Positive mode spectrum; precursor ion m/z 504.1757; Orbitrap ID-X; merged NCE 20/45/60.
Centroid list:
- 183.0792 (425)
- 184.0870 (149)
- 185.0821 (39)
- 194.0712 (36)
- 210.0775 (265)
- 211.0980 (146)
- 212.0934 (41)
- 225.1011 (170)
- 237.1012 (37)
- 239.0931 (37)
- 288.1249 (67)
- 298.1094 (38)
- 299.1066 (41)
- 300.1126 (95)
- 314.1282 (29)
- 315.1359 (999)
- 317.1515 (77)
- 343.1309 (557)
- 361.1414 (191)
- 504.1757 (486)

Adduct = [M+H]+
Formula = C26H20F3N7O
Smiles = c1cncc(-c2nc(Nc3cc(C(=O)Nc4cccc(C(F)(F)F)c4)ccc3C)c3cn(C)nc3n2)c1
Name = NVP-BHG712 isomer
